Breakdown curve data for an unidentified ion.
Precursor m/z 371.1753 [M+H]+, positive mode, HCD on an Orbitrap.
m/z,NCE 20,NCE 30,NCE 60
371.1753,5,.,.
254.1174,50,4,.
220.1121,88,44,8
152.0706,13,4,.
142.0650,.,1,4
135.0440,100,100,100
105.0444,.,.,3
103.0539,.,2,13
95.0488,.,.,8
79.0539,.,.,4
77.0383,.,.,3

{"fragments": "254.1174 C16H16NO2+; 220.1121 C16H14N+; 152.0706 C8H10NO2+; 135.0440 C8H7O2+; 103.0539 C8H7+", "formula": "C24H22N2O2", "class": "Indoles and derivatives", "smiles": "COc1ccccc1C(=O)NCC(c1ccccc1)c1c[nH]c2ccccc12"}
